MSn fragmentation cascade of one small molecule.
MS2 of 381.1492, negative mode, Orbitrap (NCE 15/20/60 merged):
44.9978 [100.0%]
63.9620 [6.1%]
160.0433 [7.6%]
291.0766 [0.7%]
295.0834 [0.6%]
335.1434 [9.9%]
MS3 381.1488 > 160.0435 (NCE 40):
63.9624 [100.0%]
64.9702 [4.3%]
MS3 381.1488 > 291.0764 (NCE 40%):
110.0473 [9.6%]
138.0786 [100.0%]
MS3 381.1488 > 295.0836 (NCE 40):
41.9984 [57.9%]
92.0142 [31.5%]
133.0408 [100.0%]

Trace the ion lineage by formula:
C18H25N2O5S- -(C12H15NO3)-> C6H10NO2S-
{"adduct": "[M+HCOO]-", "formula": "C17H24N2O3S", "smiles": "CC(C)c1ccccc1CNC(=O)N1CC2CCS(=O)(=O)C2C1"}
